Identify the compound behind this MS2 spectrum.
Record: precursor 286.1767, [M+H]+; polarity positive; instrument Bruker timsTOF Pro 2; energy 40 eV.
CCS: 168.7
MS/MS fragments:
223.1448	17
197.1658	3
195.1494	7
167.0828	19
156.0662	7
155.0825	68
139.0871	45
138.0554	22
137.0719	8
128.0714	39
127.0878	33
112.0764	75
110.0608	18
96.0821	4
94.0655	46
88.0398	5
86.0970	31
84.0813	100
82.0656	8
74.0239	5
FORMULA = C13H23N3O4
SMILES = CC(C)CC(NC(=O)C1CCCN(C(N)=O)C1)C(=O)O
